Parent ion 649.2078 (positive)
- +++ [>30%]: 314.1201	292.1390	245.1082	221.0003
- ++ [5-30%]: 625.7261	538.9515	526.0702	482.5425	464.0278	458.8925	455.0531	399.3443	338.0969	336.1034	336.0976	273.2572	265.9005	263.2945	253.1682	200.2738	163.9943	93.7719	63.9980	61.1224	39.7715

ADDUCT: [2M+Na]+
FORMULA: C13H19N3O4S
RDBE: 6
GROUPS: sulfone, urea, pyridine
SMILES: CN(CC1CCOC1)C(=O)Nc1ccc(S(C)(=O)=O)nc1
INSTRUMENT: Bruker timsTOF Pro 2
COLLISION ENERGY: 60 eV
CCS: 227.0
